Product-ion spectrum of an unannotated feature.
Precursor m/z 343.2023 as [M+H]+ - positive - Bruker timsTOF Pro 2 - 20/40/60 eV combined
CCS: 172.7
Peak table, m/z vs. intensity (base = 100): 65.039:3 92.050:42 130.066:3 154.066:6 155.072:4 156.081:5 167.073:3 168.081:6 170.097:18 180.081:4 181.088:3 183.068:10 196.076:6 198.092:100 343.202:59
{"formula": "C20H26N2O3", "smiles": "COCC1CC(OC)CN1Cc1ccccc1OCc1ccccn1"}
